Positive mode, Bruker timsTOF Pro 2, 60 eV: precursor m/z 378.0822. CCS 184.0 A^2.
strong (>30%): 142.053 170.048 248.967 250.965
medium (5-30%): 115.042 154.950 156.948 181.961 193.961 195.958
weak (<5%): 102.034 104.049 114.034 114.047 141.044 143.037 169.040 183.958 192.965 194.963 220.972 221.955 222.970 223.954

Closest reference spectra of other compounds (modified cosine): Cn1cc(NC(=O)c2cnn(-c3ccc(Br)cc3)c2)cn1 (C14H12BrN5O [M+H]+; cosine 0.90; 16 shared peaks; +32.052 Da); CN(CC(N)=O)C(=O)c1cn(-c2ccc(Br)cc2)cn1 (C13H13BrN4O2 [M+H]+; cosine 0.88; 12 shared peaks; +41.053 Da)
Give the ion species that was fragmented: [M+H]+
Neutral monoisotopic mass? 377.0739
Formula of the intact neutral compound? C17H20BrN3O2
Top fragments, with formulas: 248.967 C10H6BrN2O+; 170.048 C10H6N2O+; 169.040 C10H5N2O+; 154.950 C6H4Br+; 142.053 C9H6N2+
Proposed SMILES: CCN(CC1CCOC1)C(=O)c1cnn(-c2ccc(Br)cc2)c1
